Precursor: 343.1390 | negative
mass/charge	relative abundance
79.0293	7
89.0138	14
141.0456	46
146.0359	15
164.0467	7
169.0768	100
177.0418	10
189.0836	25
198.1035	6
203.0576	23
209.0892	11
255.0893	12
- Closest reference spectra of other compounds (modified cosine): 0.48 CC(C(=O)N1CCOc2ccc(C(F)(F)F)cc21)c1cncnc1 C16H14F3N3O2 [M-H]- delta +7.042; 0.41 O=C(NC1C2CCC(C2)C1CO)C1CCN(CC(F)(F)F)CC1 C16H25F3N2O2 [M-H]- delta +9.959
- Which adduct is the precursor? [M-H]-
- Candidate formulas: C10H25FN6O2S2 (-0.5 ppm), C15H19F3N4O2 (+0.8 ppm), C13H25FO9 (-5.8 ppm); 64 CHNOPSFCl formulas within 10 ppm
- What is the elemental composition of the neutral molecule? C15H19F3N4O2
- What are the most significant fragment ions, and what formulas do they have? 203.0576 C9H7N4O2-; 177.0418 C7H5N4O2-; 164.0467 C7H6N3O2-; 146.0359 C7H4N3O-; 89.0138 C5HN2-
- Annotated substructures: nitrile, pyrimidine, trifluoromethyl
- Deduced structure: Cn1c(NC2CCCCC2CC(F)(F)F)c(C#N)c(=O)n(C)c1=O
- MS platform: Bruker timsTOF Pro 2
- Which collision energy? 60 eV
- Collision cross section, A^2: 175.0
